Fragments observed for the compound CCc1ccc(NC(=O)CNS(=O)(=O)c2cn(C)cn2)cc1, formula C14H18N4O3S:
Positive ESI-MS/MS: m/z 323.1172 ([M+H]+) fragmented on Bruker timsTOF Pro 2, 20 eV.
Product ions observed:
83.061 (512, C4H7N2+), 129.012 (29, C4H5N2OS+), 132.082 (35, C9H10N+), 145.007 (68, C4H5N2O2S+), 163.018 (85), 174.034 (724), 176.030 (37), 202.029 (45), 241.064 (57, C10H13N2O3S+), 323.118 (999, C14H19N4O3S+)
Collision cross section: 178.4
